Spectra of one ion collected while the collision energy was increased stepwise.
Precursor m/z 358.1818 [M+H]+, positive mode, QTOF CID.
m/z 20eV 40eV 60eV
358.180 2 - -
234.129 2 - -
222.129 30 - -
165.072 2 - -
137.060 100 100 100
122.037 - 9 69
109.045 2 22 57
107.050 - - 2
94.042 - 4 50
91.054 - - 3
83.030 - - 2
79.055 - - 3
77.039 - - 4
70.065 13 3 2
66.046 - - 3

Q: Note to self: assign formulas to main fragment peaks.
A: 222.129 C13H17FNO+; 109.045 C7H6F+; 94.042 C6H6O+; 70.065 C4H8N+
Q: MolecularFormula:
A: C21H24FNO3
Q: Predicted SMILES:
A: c1cc(CN(C(=O)C(C)Cc2ccccc2F)C2CC2)cc(OC)c1O
Q: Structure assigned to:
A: N-cyclopropyl-3-(2-fluorophenyl)-N-[(4-hydroxy-3-methoxyphenyl)methyl]-2-methylpropanamide
